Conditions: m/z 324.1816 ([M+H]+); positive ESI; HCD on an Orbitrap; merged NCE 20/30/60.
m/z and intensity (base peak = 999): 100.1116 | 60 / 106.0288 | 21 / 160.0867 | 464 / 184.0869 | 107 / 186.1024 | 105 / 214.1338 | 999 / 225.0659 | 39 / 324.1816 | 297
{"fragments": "214.1338 C13H16N3+; 186.1024 C11H12N3+; 184.0869 C11H10N3+; 160.0867 C9H10N3+", "formula": "C18H21N5O", "groups": "aniline nitrogen, benzene ring, pyrrolidine, imidazole", "smiles": "Cc1ccc(OCC2CCN(c3nc4ccccc4n3C)C2)nn1", "name": "1-methyl-2-(3-{[(6-methylpyridazin-3-yl)oxy]methyl}pyrrolidin-1-yl)-1H-1,3-benzodiazole"}
